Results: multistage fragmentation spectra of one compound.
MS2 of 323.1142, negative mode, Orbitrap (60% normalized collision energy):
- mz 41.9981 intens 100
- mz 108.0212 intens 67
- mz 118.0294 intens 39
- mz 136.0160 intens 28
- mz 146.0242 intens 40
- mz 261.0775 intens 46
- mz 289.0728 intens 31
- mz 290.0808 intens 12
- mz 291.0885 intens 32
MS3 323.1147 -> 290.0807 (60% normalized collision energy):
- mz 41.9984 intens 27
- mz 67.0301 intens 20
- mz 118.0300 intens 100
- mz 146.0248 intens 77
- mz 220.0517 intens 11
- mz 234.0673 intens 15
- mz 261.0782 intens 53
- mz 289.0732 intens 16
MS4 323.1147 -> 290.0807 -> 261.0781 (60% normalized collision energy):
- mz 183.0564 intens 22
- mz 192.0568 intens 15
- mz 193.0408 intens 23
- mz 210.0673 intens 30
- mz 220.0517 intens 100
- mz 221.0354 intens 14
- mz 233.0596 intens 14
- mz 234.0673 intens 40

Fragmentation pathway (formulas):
C17H15N4O3- -(CH5O)-> C16H10N4O2- -(CHO)-> C15H9N4O-
Adduct	[M-H]-
Formula	C17H16N4O3
Smiles	COc1ccc(O)c(C(=O)NCc2ccc(-n3ccnc3)nc2)c1
